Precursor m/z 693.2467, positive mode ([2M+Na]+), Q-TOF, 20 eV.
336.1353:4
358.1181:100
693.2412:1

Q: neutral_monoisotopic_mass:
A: 335.1281
Q: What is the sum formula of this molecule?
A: C16H18FN3O4
